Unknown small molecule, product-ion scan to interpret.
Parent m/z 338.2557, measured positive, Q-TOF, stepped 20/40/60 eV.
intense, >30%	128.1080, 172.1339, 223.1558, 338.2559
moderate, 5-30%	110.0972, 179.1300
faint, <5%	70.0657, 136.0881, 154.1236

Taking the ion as [M+H]+, the neutral mass is 338.2557 - 1.0073 = 337.2484 Da.
Mass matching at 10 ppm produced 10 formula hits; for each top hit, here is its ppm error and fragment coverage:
C14H32FN5O3 -1.5 ppm, 66%
C17H31N5O2 +1.9 ppm, 100%
C15H36N3O3P -3.0 ppm, 93%
C16H36ClN3O2 -3.5 ppm, 47%
C14H35N5O2S -8.1 ppm, 46%
Fragment-based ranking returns C17H31N5O2; error = +1.9 ppm, RDBE = 5.
Fragment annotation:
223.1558 C11H19N4O+, loss of C6H13NO
179.1300 C9H15N4+, loss of C8H17NO2
172.1339 C9H18NO2+, loss of C8H14N4
136.0881 C7H10N3+, loss of C10H22N2O2
128.1080 C7H14NO+, loss of C10H18N4O
110.0972 C7H12N+, loss of C10H20N4O2
Fragment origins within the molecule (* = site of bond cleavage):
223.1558 *CC(O)CN1CCCC(Cn2cncn2)C1
179.1300 *CN1CCCC(Cn2cncn2)C1
172.1339 *CC(O)CN1CC(C)OC(C)C1
128.1080 *CN1CC(C)OC(C)C1
Identified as CC1CN(CC(O)CN2CCCC(Cn3cncn3)C2)CC(C)O1 (molecular formula C17H31N5O2).
